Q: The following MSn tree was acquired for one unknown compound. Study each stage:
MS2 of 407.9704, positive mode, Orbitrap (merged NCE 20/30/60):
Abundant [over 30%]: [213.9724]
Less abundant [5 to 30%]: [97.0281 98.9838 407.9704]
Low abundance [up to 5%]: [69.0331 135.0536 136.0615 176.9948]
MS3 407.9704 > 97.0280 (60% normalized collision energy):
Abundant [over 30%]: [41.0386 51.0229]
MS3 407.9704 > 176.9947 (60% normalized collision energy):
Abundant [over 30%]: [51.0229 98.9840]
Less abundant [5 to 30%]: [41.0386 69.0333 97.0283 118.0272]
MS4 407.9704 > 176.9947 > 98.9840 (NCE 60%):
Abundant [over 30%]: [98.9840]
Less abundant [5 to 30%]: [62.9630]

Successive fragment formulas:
C10H12BrN5O6P+ -(C5H7BrN5O4P)-> C5H5O2+
C10H12BrN5O6P+ -(C5H6BrN5O)-> C5H6O5P+ -(C5H2O)-> H4O4P+
- Which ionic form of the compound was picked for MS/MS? [M+H]+
- Which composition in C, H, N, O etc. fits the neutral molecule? C10H11BrN5O6P
- Please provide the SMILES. Nc1ncnc2c1nc(Br)n2C1OC2COP(=O)(O)OC2C1O
- Compound: 8-Br-cAMP
